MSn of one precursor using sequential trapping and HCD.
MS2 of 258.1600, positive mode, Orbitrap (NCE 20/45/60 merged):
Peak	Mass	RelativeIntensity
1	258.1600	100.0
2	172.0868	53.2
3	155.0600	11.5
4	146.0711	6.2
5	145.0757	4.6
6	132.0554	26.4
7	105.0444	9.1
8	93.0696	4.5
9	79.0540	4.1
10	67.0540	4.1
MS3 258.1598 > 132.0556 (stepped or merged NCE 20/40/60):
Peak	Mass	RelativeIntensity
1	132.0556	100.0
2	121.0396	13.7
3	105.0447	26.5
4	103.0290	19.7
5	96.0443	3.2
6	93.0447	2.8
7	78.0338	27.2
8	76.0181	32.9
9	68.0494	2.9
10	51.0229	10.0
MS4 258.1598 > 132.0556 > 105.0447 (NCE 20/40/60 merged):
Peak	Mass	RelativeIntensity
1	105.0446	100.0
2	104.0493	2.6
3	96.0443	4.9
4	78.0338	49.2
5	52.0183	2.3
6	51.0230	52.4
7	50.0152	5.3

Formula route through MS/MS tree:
C15H20N3O+ -(C8H14O)-> C7H6N3+ -(CHN)-> C6H5N2+
1. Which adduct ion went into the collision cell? [M+H]+
2. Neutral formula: C15H19N3O
3. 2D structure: N#Cc1cccnc1N1CCCC1C1CCCOC1
